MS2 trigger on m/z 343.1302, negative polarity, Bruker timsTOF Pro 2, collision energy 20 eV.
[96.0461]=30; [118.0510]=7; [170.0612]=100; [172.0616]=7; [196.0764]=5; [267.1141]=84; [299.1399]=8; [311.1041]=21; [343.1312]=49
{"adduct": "[M-H]-", "candidate_formulas": "C17H26FO2PS (-0.1 ppm), C14H16F4N6 (+0.6 ppm), C18H20N2O5 (+0.7 ppm), C9H19F3N8OS (+5.9 ppm), C14H24N4O2S2 (+9.9 ppm); 73 CHNOPSFCl formulas within 10 ppm", "formula": "C18H20N2O5", "fragments": "267.1141 C16H15N2O2-, 170.0612 C11H8NO-, 96.0461 C5H6NO-", "smiles": "COCC(NC(=O)CCNC(=O)c1ccc2ccccc2c1)C(=O)O"}
